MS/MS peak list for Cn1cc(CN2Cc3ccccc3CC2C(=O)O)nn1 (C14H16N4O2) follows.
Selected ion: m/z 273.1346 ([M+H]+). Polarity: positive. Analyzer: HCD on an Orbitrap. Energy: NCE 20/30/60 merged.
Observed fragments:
mz 41.0385 abund 7
mz 42.0337 abund 45
mz 68.0493 abund 75
mz 115.0541 abund 5
mz 130.0651 abund 27
mz 131.0729 abund 3
mz 132.0807 abund 31
mz 141.0663 abund 4
mz 146.0963 abund 4
mz 170.0965 abund 11
mz 178.0863 abund 14
mz 199.1230 abund 9
mz 201.1387 abund 5
mz 227.1292 abund 100
mz 245.1286 abund 5
mz 273.1346 abund 24
